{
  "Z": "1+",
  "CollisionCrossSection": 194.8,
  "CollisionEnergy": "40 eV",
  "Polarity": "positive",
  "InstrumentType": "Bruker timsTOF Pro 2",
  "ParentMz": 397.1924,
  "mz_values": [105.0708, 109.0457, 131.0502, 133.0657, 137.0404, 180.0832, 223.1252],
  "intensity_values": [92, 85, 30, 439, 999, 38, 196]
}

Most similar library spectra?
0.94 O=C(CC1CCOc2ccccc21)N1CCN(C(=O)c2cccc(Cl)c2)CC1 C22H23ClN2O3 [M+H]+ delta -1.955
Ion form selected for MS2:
[M+H]+
Which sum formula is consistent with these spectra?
C23H25FN2O3
Which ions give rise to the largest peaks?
223.1252 C12H16FN2O+; 180.0832 C10H11FNO+; 137.0404 C8H6FO+; 109.0457 C7H6F+
Please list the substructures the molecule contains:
amide; benzene ring; piperazine; aryl fluoride
SMILES:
c1cccc2c1C(CC(=O)N1CCN(C(=O)c3ccc(C)c(F)c3)CC1)CCO2
